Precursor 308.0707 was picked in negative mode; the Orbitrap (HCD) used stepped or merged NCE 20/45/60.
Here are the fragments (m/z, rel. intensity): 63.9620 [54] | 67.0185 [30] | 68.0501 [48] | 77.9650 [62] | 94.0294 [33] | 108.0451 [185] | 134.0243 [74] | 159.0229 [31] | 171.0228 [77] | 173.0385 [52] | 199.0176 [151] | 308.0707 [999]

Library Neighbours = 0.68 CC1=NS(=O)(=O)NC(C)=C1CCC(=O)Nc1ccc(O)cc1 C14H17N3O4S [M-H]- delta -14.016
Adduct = [M-H]-
Neutral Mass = 309.0783
Formula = C13H15N3O4S
Precursor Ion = C13H14N3O4S-
Fragments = 199.0176 C7H7N2O3S-; 171.0228 C6H7N2O2S-; 108.0451 C6H6NO-
Smiles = CC1=NS(=O)(=O)NC(C)=C1CC(=O)Nc1cccc(O)c1
